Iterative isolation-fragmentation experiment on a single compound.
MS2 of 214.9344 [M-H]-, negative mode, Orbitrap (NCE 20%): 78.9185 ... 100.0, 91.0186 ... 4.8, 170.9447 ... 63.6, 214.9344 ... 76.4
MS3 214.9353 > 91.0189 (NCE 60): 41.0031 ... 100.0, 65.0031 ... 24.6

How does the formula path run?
C7H4BrO3- -(CHBrO2)-> C6H3O-
What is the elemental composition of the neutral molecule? C7H5BrO3. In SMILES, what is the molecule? c1cc(C(=O)O)cc(O)c1Br. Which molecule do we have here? 4-Bromo-3-hydroxybenzoic acid.
